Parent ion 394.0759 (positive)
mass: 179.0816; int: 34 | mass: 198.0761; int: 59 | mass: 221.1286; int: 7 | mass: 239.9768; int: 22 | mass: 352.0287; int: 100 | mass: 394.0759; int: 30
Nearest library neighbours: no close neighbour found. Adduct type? [M+H]+. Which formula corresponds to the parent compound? C17H20BrN3O3. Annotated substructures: amide; pyridine; aryl bromide. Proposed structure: N(C(=O)c1coc(C2CCOCC2)n1)(c1ccc(Br)cn1)C(C)C. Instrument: Orbitrap ID-X. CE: NCE 20.
